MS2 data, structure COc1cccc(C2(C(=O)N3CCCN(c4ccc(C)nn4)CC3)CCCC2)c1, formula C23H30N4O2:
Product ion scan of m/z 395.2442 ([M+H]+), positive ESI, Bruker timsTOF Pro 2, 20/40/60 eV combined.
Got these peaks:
peak_mz 395.244; int 100 / peak_mz 121.066; int 46 / peak_mz 175.113; int 43 / peak_mz 193.146; int 27 / peak_mz 150.104; int 6 / peak_mz 91.055; int 4 / peak_mz 136.088; int 3
Ion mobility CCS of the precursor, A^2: 186.0
